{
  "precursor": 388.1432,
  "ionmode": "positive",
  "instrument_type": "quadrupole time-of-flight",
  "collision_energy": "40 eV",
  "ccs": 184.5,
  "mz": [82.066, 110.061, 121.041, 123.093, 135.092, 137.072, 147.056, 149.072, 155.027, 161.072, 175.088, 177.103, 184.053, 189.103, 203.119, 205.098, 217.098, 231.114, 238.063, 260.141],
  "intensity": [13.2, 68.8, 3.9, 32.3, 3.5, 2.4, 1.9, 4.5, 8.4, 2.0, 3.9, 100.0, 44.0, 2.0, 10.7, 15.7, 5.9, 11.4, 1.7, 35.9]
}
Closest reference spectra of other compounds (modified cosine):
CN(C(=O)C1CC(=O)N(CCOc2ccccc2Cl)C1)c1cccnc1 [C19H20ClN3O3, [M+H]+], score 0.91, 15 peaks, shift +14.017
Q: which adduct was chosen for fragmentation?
[M+H]+
Formula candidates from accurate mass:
C13H28Cl2N5O2P (+0.4 ppm), C20H22ClN3O3 (+2.5 ppm), C14H22F4N3O3P (+6.3 ppm); 110 CHNOPSFCl formulas within 10 ppm
Which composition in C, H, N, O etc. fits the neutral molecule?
C20H22ClN3O3
Give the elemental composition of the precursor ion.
C20H23ClN3O3+
Any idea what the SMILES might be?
CCN(C(=O)C1CC(=O)N(CCOc2ccccc2Cl)C1)c1cccnc1
